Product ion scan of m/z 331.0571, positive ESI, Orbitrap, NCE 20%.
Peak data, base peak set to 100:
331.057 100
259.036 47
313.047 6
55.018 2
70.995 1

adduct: [M+H]+
candidate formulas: C16H14N2O2S2 (+0.5 ppm), C13H18ClF3S2 (+2.3 ppm), C9H12F2N2O9 (-3.8 ppm); 53 CHNOPSFCl formulas within 5 ppm
formula: C16H14N2O2S2
precursor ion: C16H15N2O2S2+
neutral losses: H2O (water) to 313.047
name: TTP 22
smiles: Cc1ccc(-c2csc3ncnc(SCCC(=O)O)c23)cc1
